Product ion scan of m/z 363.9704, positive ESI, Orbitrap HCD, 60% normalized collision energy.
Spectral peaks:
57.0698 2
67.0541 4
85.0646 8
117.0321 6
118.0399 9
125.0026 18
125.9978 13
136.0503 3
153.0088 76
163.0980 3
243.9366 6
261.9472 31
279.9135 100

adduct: [M+H]+
formula: C11H11ClIN3O
smiles: Clc1ccc2c(n1)c(I)nn2C1CCCCO1
